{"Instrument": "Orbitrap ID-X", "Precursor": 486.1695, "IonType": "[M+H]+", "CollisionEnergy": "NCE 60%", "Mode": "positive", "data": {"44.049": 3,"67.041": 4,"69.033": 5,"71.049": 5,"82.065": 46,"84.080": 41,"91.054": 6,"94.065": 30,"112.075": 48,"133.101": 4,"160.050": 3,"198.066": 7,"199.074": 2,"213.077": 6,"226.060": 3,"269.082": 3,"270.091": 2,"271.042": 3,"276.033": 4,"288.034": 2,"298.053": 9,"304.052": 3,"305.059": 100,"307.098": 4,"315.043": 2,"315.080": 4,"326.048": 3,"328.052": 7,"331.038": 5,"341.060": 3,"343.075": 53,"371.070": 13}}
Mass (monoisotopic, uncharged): 485.1630. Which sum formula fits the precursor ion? C24H26ClFN5O3+. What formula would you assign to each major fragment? 331.038 C18H8ClN4O+; 298.053 C16H10ClFN3+; 213.077 C11H9N4O+; 198.066 C11H8N3O+; 112.075 C6H10NO+; 94.065 C6H8N+; 84.080 C5H10N+; 82.065 C5H8N+. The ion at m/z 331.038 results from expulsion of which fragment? C6H18FNO2. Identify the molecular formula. C24H25ClFN5O3. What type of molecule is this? Benzodiazines. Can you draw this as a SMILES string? CN(C)CC=CC(=O)Nc1cc2c(Nc3ccc(F)c(Cl)c3)ncnc2cc1OC1CCOC1. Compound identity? Afatinib.
